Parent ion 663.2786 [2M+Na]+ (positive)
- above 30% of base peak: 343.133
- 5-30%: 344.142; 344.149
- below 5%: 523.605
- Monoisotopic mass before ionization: 320.1449
- Chemical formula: C16H18F2N4O
- Instrument: Bruker timsTOF Pro 2
- CE: 20/40 eV combined
- CCS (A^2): 240.1
